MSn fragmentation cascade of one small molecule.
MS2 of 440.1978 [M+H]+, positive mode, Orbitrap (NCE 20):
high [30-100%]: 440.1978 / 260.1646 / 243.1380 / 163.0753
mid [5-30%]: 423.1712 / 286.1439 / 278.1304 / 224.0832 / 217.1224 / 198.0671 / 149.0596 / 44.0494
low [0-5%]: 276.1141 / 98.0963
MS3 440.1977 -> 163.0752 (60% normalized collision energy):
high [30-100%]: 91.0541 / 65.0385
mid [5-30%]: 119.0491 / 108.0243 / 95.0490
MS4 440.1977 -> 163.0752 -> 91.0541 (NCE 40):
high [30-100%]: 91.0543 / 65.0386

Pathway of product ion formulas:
C24H27FN3O4+ -(C14H16FN3O2)-> C10H11O2+ -(C3H4O2)-> C7H7+
Formula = C24H26FN3O4
Smiles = C1CCC2(C1)CN(C(=O)Nc1ccc(F)c(C(N)=O)c1)C(C)c1cc3c(cc12)OCCO3
